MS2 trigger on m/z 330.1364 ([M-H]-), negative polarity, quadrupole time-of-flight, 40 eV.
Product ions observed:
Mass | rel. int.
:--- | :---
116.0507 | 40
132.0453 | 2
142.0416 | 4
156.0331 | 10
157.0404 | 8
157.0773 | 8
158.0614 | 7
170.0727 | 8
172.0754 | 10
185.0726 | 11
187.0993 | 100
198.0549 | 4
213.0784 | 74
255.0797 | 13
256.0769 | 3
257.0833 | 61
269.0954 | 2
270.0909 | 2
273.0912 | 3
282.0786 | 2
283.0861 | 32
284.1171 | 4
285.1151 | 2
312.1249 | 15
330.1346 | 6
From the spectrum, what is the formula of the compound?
C19H17N5O
Structural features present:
amide, nitrile, benzene ring
What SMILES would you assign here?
c1(NC(=O)c2ccc(CC#N)cc2)ccccc1-c1nc(CC)n[nH]1
Common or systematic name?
4-(cyanomethyl)-N-[2-(3-ethyl-1H-1,2,4-triazol-5-yl)phenyl]benzamide
